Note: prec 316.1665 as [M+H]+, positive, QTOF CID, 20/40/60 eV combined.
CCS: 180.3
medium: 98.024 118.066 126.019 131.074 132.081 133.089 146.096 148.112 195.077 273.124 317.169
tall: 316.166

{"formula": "C17H21N3O3", "precursor_ion": "C17H22N3O3+", "groups": "amide; methoxy; aniline nitrogen; benzene ring; piperazine", "name": "1-(2,3-dimethylphenyl)-4-(3-methoxy-1,2-oxazole-5-carbonyl)piperazine", "smiles": "C1CN(C(=O)c2cc(OC)no2)CCN1c1cccc(C)c1C"}
